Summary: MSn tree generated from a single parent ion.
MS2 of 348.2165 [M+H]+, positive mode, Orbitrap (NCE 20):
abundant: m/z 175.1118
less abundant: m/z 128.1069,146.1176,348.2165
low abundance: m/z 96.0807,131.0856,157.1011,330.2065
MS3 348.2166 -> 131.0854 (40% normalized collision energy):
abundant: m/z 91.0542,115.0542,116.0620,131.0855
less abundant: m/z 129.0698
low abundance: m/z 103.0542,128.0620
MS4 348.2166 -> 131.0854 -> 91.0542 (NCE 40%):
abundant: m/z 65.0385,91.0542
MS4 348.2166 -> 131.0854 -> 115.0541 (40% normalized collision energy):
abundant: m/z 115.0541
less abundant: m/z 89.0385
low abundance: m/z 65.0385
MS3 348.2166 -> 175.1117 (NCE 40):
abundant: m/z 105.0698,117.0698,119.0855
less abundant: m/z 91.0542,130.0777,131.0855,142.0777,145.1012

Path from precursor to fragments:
C20H30NO4+ -(C10H19NO4)-> C10H11+ -(C3H4)-> C7H7+
C20H30NO4+ -(C10H19NO4)-> C10H11+ -(CH4)-> C9H7+
C20H30NO4+ -(C8H15NO3)-> C12H15O+
- Molecular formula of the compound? C20H29NO4
- Report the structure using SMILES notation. COCC1(O)CCN(C(=O)C2(c3ccc(C)cc3)CCOCC2)CC1
